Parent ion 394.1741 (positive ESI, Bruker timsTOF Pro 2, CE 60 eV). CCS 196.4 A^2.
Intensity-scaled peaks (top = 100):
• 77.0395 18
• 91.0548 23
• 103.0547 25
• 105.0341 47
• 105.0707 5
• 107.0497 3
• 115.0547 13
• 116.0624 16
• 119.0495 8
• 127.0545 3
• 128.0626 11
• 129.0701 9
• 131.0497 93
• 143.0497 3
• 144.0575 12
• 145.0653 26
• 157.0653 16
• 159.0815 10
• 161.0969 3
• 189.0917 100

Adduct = [M+H]+
Formula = C20H22F3N3O2
Smiles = Cc1cc2n(n1)C(C(F)(F)F)CCN2C(=O)c1ccc(C2CCCOC2)cc1
